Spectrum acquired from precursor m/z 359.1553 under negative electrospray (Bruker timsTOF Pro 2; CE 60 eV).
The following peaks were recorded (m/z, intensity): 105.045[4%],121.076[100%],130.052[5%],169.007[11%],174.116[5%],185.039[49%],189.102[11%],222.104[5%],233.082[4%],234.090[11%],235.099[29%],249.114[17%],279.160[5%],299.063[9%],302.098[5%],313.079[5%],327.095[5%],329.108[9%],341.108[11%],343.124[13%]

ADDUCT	[M-H]-
NEUTRAL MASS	360.1620
FRAGMENTS	343.124 C17H19N4O2S-, 185.039 C7H9N2O2S-, 121.076 C7H9N2-
FORMULA	C18H24N4O2S
RDBE	9
GROUPS	tertiary amine, aniline nitrogen, sulfonamide, benzene ring, pyridine
SMILES	CCCN1Cc2cccc(NS(=O)(=O)c3ccc(N(C)C)nc3)c2C1
